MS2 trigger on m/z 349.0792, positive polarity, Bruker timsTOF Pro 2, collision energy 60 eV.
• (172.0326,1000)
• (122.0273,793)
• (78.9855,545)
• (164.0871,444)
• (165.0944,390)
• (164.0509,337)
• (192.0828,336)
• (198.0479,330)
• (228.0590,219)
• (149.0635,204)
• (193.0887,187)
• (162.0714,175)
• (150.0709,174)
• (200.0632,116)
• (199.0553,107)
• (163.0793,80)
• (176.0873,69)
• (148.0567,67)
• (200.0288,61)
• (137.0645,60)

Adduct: [M+H]+
Formula: C14H18ClFN2O3S
Rdbe: 6
Smiles: Cc1c(F)cc(Cl)c2c1CCCN2C(=O)CN(C)S(C)(=O)=O
